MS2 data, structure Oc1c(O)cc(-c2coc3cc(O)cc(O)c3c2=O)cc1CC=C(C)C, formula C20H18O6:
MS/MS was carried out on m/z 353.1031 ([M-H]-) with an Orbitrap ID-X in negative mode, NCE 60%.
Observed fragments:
<pre>
151.004 ... 31
227.035 ... 29
241.051 ... 24
255.030 ... 25
269.046 ... 62
284.033 ... 48
297.041 ... 100
298.049 ... 47
</pre>
